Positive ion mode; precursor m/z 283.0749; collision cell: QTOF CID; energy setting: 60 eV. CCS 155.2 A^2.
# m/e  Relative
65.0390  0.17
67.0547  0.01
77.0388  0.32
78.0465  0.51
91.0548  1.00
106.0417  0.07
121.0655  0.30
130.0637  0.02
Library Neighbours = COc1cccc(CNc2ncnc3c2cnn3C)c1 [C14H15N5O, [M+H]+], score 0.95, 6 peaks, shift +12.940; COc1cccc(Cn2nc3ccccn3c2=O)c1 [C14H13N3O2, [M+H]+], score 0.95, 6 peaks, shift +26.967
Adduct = [M+H]+
Neutral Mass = 282.0674
Formula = C12H14N2O4S
Diagnostic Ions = 91.0548 = benzyl/tropylium, 77.0388 = phenyl
Smiles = COc1cccc(CS(=O)(=O)Nc2cc(C)on2)c1
